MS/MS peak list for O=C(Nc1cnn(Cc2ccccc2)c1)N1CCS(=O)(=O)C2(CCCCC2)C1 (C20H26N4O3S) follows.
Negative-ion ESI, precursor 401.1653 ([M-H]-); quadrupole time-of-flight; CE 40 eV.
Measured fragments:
mz,intensity,formula
63.963,8,O2S-
64.971,2,HO2S-
81.034,38,
107.013,13,
110.098,7,C7H12N-
171.056,9,
172.088,17,C10H10N3-
198.067,30,C11H8N3O-
202.091,100,C9H16NO2S-
241.110,2,C13H13N4O-
309.172,3,C18H21N4O-
